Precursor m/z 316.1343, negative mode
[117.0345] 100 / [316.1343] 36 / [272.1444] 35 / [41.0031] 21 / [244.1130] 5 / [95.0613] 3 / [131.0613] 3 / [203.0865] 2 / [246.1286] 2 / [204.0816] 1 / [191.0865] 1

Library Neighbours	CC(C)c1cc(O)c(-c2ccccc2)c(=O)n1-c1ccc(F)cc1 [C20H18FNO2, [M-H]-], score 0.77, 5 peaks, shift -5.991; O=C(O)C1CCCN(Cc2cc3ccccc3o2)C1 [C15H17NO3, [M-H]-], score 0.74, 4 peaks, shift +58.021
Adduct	[M-H]-
Candidate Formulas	C21H19NO2 (0.0 ppm), C13H20F5NO2 (+0.5 ppm), C12H25ClFNO5 (+3.3 ppm); 21 CHNOPSFCl formulas within 5 ppm
Formula	C21H19NO2
Fragments	272.1444 C20H18N-; 244.1130 C18H14N-
Smiles	c1cccc(-c2c(O)c3c(n(-c4ccccc4)c2=O)CCCC3)c1
Instrument	Orbitrap ID-X, MSn scans merged into one pseudo-MS2
Collision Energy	merged NCE 20/40/45/60
